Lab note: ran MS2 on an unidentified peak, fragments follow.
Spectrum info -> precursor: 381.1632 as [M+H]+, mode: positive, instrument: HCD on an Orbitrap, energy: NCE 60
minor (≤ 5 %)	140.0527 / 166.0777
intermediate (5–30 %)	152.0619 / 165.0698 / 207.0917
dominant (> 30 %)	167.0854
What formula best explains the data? C22H24N2O2S. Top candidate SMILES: COC(CNC(=O)NC(c1ccccc1)c1ccccc1)c1ccc(C)s1.
